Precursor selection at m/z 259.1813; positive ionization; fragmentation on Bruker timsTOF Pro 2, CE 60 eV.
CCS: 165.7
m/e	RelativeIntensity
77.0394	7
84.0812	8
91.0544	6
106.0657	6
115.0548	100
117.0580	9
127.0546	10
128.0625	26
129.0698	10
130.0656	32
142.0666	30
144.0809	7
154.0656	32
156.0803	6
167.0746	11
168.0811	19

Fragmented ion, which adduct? [M+H]+. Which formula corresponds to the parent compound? C16H22N2O. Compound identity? (2R)-1-[4-(1H-indol-3-yl)piperidin-1-yl]propan-2-ol. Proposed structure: c12ccccc1c(C1CCN(CC(C)O)CC1)c[nH]2.
